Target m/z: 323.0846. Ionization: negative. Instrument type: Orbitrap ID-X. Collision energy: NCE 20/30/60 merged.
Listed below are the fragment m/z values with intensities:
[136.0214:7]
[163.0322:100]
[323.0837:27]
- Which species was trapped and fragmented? [M-H]-
- Empirical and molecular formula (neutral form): C18H16N2O2S
- Formula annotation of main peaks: 163.0322 C8H7N2S-, 136.0214 C7H6NS-
- Output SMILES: Cc1ccc2nc(NC(=O)Cc3ccc4c(c3)CCO4)sc2c1
